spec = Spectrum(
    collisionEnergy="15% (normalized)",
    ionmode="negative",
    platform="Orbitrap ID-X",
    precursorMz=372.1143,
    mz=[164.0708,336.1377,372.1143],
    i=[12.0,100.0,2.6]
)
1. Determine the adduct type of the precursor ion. [M+Cl]-
2. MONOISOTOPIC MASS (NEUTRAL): 337.1460
3. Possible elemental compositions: C11H24ClN7OS (-0.8 ppm), C18H24ClNO3 (+1.3 ppm), C14H25FNO5P (-1.6 ppm), C15H25ClFNO4 (-2.1 ppm), C16H23N3O3S (-3.3 ppm); 24 CHNOPSFCl formulas within 5 ppm
4. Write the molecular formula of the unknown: C16H23N3O3S
5. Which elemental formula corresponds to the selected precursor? C16H23ClN3O3S-
6. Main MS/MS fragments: 336.1377 C16H22N3O3S-
7. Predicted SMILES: c1(C(=O)OCC)ccc(NC(=S)NCCN2CCOCC2)cc1
